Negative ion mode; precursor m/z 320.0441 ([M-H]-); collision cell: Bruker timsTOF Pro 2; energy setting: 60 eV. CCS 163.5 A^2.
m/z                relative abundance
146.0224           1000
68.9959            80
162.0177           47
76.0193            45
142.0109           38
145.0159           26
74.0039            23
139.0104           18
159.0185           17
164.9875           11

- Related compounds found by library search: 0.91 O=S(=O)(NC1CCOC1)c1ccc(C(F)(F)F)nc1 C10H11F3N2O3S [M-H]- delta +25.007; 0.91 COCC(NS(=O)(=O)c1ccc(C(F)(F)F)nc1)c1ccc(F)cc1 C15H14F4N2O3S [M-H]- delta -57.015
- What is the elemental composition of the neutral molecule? C10H10F3N5O2S
- Structure, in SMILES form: Cn1cnnc1CNS(=O)(=O)c1ccc(C(F)(F)F)nc1
